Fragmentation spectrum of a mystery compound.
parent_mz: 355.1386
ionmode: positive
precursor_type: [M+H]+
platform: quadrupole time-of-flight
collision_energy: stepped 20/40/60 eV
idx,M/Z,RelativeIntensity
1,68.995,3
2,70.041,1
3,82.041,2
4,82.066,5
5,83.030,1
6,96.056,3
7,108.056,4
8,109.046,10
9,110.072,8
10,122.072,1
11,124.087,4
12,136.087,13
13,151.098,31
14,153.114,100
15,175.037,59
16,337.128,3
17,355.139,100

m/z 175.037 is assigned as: C8H6F3O+. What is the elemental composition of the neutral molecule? C16H17F3N4O2. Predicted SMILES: FC(F)(F)Oc1ccc(CC(=O)N2CCC(c3nnc[nH]3)CC2)cc1.
